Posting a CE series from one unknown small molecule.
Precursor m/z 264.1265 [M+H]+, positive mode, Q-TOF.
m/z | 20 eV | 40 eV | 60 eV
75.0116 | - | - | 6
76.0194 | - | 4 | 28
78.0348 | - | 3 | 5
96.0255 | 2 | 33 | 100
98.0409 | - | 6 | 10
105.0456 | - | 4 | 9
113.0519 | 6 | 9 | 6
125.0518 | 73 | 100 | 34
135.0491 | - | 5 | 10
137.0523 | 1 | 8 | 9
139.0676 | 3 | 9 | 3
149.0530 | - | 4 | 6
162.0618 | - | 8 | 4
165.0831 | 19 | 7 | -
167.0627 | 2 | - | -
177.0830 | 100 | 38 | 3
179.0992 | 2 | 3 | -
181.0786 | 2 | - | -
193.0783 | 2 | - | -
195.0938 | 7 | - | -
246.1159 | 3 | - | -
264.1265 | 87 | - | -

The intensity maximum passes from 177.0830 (C10H10FN2+) at low energy to 96.0255 (C5H3FN+) at high energy.
Formula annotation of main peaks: 177.0830 C10H10FN2+, 165.0831 C9H10FN2+, 125.0518 C6H6FN2+, 98.0409 C5H5FN+, 96.0255 C5H3FN+. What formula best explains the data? C12H14FN5O. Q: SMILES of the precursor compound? OC1(Cn2ccnn2)CCN(c2ncccc2F)C1. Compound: 1-(3-fluoropyridin-2-yl)-3-[(1H-1,2,3-triazol-1-yl)methyl]pyrrolidin-3-ol.
